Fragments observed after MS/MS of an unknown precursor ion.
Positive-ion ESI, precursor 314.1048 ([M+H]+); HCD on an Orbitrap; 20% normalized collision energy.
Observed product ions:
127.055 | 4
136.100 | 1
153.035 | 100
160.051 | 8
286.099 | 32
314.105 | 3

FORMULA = C15H12FN5O2
SMILES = c1(F)cc(OC)ccc1C(=O)Nc1cccc(-c2nn[nH]n2)c1
